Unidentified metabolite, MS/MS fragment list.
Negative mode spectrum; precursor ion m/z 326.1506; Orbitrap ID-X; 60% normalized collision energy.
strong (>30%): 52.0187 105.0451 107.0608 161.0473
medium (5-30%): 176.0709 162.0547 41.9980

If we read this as [M-H]-, the neutral should be 326.1506 + 1.0073 = 327.1579 Da.
Searched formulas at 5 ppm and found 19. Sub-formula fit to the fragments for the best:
C18H21N3O3 -1.3 ppm, 100%
C13H22ClN7O +1.3 ppm, 95%
C12H22N7O2P +1.9 ppm, 100%
C11H18FN9O2 +3.4 ppm, 100%
C15H22FN3O4 -4.8 ppm, 100%
Rather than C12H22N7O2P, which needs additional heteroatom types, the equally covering C18H21N3O3 is selected (-1.3 ppm, RDBE 10).
Which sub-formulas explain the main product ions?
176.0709 C10H10NO2-, loss of C8H10N2O
162.0547 C9H8NO2-, loss of C9H12N2O
161.0473 C9H7NO2-, loss of C9H13N2O
107.0608 C6H7N2-, loss of C12H13NO3
105.0451 C6H5N2-, loss of C12H15NO3
52.0187 C3H2N-, loss of C15H18N2O3
41.9980 CNO-, loss of C17H20N2O2; cyanate
Proposed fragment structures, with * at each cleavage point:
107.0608 *c1n[nH]c2c1CCC2
105.0451 *c1n[nH]c2c1CCC2
The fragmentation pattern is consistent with COc1cc2c(cc1OC)C(NC(=O)c1n[nH]c3c1CCC3)CC2, formula C18H21N3O3.
